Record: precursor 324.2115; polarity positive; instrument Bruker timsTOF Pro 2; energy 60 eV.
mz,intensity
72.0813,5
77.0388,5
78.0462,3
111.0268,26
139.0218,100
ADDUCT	[M+H]+
FORMULA	C17H29N3OS
GROUPS	amide, tertiary amine, piperidine, thiophene
SMILES	Cc1cc(C(=O)NCC2CCN(CCN(C)C)CC2)c(C)s1
